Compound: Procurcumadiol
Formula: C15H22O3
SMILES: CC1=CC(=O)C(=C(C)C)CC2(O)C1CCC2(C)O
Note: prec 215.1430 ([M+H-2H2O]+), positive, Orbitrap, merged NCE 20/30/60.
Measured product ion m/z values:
215.1429 : 100, 145.1008 : 66, 187.1478 : 39, 105.0695 : 30, 173.0959 : 27, 129.0695 : 20, 157.1007 : 16, 167.0854 : 15, 130.0774 : 15, 142.0772 : 15, 91.0539 : 15, 128.0617 : 13, 143.0855 : 13, 197.1319 : 12, 141.0696 : 12, 41.0385 : 12, 43.0541 : 11, 155.0850 : 11, 115.0539 : 10, 117.0695 : 9
